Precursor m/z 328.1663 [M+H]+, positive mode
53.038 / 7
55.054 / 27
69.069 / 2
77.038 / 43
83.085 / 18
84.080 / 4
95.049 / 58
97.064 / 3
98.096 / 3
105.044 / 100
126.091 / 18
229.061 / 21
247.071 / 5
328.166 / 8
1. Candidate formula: C18H21N3O3
2. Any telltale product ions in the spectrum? 84.080 = tetrahydropyridinium (piperidine type); 77.038 = phenyl
3. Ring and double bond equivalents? 10
4. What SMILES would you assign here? COc1cc(=O)n(-c2ccccc2)nc1C(=O)N1CCC(C)CC1
5. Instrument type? Orbitrap ID-X
6. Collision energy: NCE 45
